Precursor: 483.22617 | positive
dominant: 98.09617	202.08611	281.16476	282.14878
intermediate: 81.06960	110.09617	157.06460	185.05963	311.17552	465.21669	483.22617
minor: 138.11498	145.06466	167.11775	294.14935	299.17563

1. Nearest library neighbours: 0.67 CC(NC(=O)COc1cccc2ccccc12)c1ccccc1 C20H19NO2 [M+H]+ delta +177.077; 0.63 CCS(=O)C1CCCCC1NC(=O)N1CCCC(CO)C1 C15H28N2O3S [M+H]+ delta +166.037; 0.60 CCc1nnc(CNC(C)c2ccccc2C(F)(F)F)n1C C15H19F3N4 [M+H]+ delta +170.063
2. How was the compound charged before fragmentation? [M+H]+
3. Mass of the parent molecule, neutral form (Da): 482.2206
4. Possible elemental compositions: C22H35Cl2F3N4 (-0.4 ppm), C18H36ClN6O5P (+3.2 ppm), C30H30N2O4 (-3.5 ppm), C24H36FN2O3PS (+4.3 ppm), C25H30N4O6 (+4.9 ppm); 117 CHNOPSFCl formulas within 5 ppm
5. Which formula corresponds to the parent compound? C30H30N2O4
6. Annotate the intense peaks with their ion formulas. 311.17552 C19H23N2O2+; 282.14878 C18H20NO2+; 281.16476 C18H21N2O+; 202.08611 C12H12NO2+; 185.05963 C12H9O2+; 157.06460 C11H9O+; 110.09617 C7H12N+; 98.09617 C6H12N+
7. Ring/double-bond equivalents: 17
8. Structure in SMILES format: O=C(COc1ccc2ccccc2c1)NC1CCCCC1NC(=O)COc1ccc2ccccc2c1
9. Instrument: Orbitrap ID-X
10. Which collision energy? 30% (normalized)
